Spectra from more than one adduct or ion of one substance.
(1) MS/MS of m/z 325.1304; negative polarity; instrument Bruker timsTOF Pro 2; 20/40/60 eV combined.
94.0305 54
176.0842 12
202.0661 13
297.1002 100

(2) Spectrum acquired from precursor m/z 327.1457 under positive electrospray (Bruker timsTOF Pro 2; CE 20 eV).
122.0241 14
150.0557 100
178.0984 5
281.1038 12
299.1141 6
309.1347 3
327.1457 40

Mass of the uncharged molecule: 326.1377 from 325.1304 as [M-H]-, 326.1384 from 327.1457 as [M+H]+.
FORMULA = C17H18N4O3
FRAGMENTS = from the [M+H]+ precursor, 299.1141 C15H15N4O3+, 281.1038 C15H13N4O2+, 178.0984 C9H12N3O+, 150.0557 C8H8NO2+, 122.0241 C6H4NO2+
SMILES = CCOc1ncccc1C(=O)Nc1ccc2c(c1)n(C)c(=O)n2C
